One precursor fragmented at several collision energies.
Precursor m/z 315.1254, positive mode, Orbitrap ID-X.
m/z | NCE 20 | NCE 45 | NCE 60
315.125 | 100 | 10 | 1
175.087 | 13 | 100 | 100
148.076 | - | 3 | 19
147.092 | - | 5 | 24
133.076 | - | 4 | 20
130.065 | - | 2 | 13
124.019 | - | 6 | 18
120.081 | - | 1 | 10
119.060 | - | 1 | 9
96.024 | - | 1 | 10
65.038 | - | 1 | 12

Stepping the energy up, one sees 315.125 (C16H16FN4O2+) lose its lead to 175.087 (C10H11N2O+).
adduct	[M+H]+
formula	C16H15FN4O2
name	5-fluoro-N-{[5-(2-oxopyrrolidin-1-yl)pyridin-3-yl]methyl}pyridine-3-carboxamide
smiles	O=C(NCc1cncc(N2CCCC2=O)c1)c1cncc(F)c1
